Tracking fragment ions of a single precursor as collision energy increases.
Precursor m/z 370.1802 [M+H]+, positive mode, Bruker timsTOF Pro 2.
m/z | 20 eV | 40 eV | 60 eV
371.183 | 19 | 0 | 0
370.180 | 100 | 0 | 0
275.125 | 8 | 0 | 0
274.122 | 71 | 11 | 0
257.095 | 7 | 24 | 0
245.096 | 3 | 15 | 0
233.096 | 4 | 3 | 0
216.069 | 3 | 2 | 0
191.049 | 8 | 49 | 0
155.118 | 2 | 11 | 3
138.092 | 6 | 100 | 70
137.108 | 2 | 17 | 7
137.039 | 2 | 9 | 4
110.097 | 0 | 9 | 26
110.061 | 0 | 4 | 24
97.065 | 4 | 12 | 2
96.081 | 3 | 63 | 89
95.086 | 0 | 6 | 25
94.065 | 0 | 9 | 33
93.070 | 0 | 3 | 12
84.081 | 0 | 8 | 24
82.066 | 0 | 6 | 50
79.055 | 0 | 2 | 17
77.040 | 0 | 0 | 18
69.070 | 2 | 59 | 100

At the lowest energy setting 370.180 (C17H28N3O4S+) is the base peak; at the highest, 69.070 (C5H9+) is.
Question: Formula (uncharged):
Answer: C17H27N3O4S
Question: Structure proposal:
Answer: O=C1CCC(NS(=O)(=O)C2CN(C(=O)C3CCCC3)C2)C2(CCC2)N1
Question: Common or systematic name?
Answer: 1-cyclopentanecarbonyl-N-{6-oxo-5-azaspiro[3.5]nonan-9-yl}azetidine-3-sulfonamide
